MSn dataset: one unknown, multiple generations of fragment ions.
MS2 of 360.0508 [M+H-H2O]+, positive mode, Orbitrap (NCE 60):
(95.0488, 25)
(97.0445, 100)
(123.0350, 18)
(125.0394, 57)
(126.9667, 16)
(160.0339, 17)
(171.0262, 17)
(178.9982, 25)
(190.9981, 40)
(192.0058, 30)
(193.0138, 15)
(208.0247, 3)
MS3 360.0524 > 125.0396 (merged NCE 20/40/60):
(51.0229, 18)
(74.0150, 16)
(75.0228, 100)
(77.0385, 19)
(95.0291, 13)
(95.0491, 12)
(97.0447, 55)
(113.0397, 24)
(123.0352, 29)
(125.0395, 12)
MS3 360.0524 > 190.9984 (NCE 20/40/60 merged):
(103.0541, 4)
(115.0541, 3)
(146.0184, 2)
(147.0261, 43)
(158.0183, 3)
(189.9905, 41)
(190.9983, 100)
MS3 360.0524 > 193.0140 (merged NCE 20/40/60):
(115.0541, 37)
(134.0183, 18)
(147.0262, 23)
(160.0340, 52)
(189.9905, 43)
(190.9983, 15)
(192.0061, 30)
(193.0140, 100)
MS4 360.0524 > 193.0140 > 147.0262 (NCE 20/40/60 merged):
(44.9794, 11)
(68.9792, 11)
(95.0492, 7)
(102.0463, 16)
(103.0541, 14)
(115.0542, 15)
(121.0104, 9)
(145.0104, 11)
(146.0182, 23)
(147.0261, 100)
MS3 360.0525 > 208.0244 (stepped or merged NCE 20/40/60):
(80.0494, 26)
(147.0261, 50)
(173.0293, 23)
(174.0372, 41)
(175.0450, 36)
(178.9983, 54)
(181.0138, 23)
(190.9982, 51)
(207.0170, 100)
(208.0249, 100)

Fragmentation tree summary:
C18H15FNO2S2+ -(C11H9NOS2)-> C7H6FO+
C18H15FNO2S2+ -(C8H8FNO2)-> C10H7S2+
C18H15FNO2S2+ -(C8H6FNO2)-> C10H9S2+ -(CH2S)-> C9H7S+
C18H15FNO2S2+ -(C8H5FO2)-> C10H10NS2+
Top-ranked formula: C18H16FNO3S2. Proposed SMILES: O=C(COc1ccccc1F)NCC(O)c1ccc(-c2cccs2)s1.
